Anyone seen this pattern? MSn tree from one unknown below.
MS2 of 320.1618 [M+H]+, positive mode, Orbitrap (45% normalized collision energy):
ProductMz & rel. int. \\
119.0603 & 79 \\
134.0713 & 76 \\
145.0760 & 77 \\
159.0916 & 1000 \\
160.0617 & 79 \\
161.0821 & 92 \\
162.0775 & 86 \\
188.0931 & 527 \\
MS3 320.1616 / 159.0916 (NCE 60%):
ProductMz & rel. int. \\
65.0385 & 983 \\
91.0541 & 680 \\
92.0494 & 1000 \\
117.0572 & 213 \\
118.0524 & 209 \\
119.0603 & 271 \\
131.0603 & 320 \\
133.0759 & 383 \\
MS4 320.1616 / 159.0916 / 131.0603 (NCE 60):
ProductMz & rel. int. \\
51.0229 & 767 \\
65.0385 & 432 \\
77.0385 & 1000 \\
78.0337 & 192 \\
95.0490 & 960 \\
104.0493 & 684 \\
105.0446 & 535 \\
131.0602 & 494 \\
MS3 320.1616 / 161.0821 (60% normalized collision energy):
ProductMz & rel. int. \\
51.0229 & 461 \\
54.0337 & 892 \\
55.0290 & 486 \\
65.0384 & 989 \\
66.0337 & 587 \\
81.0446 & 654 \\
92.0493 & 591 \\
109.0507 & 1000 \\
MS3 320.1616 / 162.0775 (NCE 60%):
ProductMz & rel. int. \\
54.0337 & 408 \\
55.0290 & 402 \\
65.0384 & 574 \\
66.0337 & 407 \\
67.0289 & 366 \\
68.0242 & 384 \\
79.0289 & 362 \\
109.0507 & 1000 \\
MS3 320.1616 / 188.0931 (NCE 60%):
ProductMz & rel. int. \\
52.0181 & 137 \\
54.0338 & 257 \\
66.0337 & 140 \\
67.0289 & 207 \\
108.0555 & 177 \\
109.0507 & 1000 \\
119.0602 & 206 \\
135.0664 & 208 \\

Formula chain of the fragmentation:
C17H18N7+, minus C7H7N5 gives C10H11N2+, minus C2H4 gives C8H7N2+
C17H18N7+, minus C9H9N3 gives C8H9N4+
C17H18N7+, minus C10H10N2 gives C7H8N5+
C17H18N7+, minus C8H8N2 gives C9H10N5+
1. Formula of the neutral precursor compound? C17H17N7
2. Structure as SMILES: Cc1cc(N2CC(n3c(C)nc4ccccc43)C2)n2ncnc2n1
